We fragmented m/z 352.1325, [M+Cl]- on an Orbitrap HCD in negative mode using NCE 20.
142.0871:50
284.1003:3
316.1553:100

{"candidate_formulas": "C11H23N7O2S (-0.9 ppm), C18H23NO4 (+1.2 ppm), C19H19N5 (-3.0 ppm), C13H24ClN5O2 (+3.9 ppm); 13 CHNOPSFCl formulas within 5 ppm", "formula": "C18H23NO4", "fragments": "316.1553 C18H22NO4-, 142.0871 C7H12NO2-", "groups": "carboxylic acid; amide; benzene ring; piperidine", "smiles": "CC1CC(C(=O)O)CN(C(=O)Cc2ccc3c(c2)CCCO3)C1"}
